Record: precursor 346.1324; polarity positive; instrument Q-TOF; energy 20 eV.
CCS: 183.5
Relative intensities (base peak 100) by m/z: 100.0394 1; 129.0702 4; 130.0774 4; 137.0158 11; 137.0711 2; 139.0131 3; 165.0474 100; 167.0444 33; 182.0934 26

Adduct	[M+H]+
Formula	C18H20ClN3O2
Smiles	O=C(CCc1nc(C2CC2)no1)NC1(c2ccc(Cl)cc2)CCC1
